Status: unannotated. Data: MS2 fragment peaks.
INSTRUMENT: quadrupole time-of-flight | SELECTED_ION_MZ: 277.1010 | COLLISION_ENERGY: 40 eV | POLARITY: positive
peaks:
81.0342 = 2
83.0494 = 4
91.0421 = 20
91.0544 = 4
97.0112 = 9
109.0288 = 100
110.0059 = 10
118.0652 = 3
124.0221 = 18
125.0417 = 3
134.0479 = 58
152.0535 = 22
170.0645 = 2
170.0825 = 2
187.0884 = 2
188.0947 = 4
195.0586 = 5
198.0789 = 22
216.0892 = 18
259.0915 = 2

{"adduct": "[M+H]+", "formula": "C14H16N2O2S", "name": "N-{4-[(ethylsulfanyl)methyl]pyridin-2-yl}-3-methylfuran-2-carboxamide", "smiles": "c1(C(=O)Nc2cc(CSCC)ccn2)occc1C"}
